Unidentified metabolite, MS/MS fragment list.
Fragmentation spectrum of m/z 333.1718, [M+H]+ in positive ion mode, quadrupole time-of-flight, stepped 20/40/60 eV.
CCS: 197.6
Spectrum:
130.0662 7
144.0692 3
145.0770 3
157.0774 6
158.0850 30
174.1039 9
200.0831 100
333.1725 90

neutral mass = 332.1637
precursor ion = C20H21N4O+
fragments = 200.0831 C11H10N3O+; 174.1039 C10H12N3+; 158.0850 C10H10N2+
formula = C20H20N4O
rdbe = 13
groups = urea, benzene ring, imidazole
smiles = c12ccccc1CC(NC(=O)NCc1ccc(-n3ccnc3)cc1)C2
